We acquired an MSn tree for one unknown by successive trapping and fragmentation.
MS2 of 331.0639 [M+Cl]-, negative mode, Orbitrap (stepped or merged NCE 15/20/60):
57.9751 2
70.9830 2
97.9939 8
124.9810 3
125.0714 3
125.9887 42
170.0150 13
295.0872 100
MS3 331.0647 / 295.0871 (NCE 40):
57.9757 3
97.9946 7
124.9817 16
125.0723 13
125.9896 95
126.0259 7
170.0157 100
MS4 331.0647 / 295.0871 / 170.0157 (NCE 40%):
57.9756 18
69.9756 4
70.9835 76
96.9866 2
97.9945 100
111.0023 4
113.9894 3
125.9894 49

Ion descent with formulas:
C12H16ClN4O3S-, minus ClH gives C12H15N4O3S-
Elemental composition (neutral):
C12H16N4O3S
Give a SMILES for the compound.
CCOC(=O)c1ncn2nc(NCC3CCCO3)sc12
